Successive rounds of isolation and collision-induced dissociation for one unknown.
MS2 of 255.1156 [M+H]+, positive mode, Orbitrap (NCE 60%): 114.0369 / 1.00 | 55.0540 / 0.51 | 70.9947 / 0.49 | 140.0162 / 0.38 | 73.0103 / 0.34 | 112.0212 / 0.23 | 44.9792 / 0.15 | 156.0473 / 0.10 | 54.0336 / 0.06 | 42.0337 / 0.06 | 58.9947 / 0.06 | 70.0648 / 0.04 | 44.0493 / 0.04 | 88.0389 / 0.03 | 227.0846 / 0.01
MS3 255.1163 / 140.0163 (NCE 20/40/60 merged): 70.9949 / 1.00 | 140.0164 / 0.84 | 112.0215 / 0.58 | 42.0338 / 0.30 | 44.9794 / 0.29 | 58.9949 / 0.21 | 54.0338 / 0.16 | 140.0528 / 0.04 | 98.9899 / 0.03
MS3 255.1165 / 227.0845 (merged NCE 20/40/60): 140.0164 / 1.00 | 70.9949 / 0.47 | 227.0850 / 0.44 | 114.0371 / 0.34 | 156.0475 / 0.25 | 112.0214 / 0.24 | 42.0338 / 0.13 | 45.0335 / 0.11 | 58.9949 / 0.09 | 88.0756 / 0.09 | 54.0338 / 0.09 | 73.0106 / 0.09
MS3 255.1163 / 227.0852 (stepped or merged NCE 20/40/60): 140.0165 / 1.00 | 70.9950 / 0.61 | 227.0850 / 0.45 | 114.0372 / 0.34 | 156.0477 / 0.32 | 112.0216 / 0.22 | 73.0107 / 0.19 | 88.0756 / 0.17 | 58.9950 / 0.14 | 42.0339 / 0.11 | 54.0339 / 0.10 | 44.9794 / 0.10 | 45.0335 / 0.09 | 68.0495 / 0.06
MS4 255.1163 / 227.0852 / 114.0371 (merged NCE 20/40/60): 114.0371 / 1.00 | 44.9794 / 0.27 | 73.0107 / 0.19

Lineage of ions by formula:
C12H19N2O2S+, minus C6H13NO gives C6H6NOS+
C12H19N2O2S+, minus C2H4 gives C10H15N2O2S+, minus C5H7NO2 gives C5H8NS+
So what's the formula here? C12H18N2O2S
Can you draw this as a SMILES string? Cc1nc(C)c(C(=O)N(CCO)C2CCC2)s1
